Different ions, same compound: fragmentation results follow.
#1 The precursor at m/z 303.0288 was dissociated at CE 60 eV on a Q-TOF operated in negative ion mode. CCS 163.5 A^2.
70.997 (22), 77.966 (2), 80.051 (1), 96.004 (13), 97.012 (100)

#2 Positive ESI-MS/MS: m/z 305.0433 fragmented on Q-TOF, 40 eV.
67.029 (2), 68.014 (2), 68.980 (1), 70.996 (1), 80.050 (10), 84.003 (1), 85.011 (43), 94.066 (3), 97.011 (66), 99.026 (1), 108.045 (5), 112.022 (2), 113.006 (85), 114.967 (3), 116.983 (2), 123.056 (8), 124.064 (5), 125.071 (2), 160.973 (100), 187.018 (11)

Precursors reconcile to 304.0361 from 303.0288 as [M-H]-, 304.0360 from 305.0433 as [M+H]+.
Candidate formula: C11H13FN2O3S2
Fragment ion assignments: from the [M-H]- precursor, 97.012 C5H5S-; 96.004 C5H4S-
Compound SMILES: Cc1ccsc1S(=O)(=O)Nc1cc(C(C)(C)F)on1
